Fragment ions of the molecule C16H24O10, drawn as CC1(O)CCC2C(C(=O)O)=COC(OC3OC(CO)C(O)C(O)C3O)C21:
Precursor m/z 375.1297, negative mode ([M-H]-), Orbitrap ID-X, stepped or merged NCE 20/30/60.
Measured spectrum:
INTENSE (30-100%)	59.0136 [C2H3O2-],107.0501 [C7H7O-],125.0608 [C7H9O2-],151.0765 [C9H11O2-],169.0870 [C9H13O3-],213.0765 [C10H13O5-],375.1274
MODERATE (5-30%)	89.0244 [C3H5O3-]
